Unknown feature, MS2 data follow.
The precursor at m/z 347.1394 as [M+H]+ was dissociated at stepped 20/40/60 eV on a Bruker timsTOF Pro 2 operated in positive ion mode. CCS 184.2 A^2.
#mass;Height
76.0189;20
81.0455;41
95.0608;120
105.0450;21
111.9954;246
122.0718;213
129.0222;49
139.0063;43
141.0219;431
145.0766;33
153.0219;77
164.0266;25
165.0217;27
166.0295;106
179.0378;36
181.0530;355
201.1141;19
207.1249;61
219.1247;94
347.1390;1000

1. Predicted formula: C16H19ClN6O
2. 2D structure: CNc1nc(C)cc(C(=O)NC2CCN(c3ncccc3Cl)C2)n1
